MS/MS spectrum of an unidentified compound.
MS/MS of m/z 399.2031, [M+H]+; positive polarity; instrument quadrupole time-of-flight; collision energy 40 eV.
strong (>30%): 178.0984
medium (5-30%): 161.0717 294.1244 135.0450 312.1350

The [M+H]+ assignment implies a neutral mass of 399.2031 - 1.0073 = 398.1958 Da.
Candidates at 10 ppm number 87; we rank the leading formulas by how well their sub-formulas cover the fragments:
C14H26N10O2S -0.7 ppm, 100%
C21H26N4O4 +1.1 ppm, 100%
C18H27FN4O5 -1.8 ppm, 100%
C11H24F2N10O4 +2.1 ppm, 100%
C19H31N2O5P -3.1 ppm, 100%
Result: C21H26N4O4 (+1.1 ppm, RDBE 11). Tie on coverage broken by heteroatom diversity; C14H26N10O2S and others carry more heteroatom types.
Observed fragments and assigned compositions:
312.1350 C17H18N3O3+, loss of morpholine (C4H9NO)
294.1244 C17H16N3O2+, loss of C4H11NO2
178.0984 C9H12N3O+, loss of C12H15NO3
161.0717 C9H9N2O+, loss of C12H18N2O3
135.0450 C8H7O2+, loss of C13H20N4O2
For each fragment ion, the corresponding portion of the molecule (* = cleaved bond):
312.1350 *C(=O)c1cnn2c1CC(CNC(=O)c1cccc(C)c1O)CC2
294.1244 *C(=O)c1cnn2c1CC(CNC(=O)c1cccc(C)c1*)CC2
161.0717 *CC1CCn2ncc(C(*)=O)c2C1
135.0450 *C(=O)c1cccc(C)c1O
The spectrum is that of 2-hydroxy-3-methyl-N-{[3-(morpholine-4-carbonyl)-4H,5H,6H,7H-pyrazolo[1,5-a]pyridin-5-yl]methyl}benzamide, C21H26N4O4, SMILES Cc1cccc(C(=O)NCC2CCn3ncc(C(=O)N4CCOCC4)c3C2)c1O.
